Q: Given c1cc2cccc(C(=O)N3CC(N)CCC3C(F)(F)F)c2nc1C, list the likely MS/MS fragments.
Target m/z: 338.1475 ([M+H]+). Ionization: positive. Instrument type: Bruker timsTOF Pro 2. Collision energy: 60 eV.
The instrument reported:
strong: 115.055,142.066 [C10H8N+],170.061 [C11H8NO+]
medium: 140.050 [C10H6N+],141.057 [C10H7N+]
weak: 89.039
